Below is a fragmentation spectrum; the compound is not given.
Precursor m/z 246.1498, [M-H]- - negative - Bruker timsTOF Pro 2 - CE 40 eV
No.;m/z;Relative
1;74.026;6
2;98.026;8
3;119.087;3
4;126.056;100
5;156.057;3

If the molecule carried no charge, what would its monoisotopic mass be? 247.1572. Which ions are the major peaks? 126.056 C6H8NO2-; 98.026 C4H4NO2-; 74.026 C2H4NO2-. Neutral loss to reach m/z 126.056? C9H12. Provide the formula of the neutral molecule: C15H21NO2. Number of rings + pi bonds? 6. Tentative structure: c1cccc(C(CC)C2CCCN2CC(=O)O)c1.
